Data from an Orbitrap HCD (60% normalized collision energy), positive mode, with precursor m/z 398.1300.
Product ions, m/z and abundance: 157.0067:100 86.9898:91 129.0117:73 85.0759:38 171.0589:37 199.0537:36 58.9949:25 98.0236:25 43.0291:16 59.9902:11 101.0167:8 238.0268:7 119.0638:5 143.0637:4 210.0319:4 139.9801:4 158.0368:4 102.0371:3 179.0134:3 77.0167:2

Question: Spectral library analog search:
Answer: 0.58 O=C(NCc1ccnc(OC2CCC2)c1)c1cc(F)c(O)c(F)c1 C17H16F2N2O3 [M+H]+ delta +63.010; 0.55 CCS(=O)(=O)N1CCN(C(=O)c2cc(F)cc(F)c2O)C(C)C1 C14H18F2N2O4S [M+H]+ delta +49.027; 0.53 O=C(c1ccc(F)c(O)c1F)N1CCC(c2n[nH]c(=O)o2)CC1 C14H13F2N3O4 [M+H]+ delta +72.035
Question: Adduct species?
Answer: [M+H]+
Question: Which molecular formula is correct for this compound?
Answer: C18H24ClN3O3S
Question: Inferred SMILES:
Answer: COc1ccc(Cl)cc1NC(=O)CC1SC(=NC(C)C)N(C(C)C)C1=O
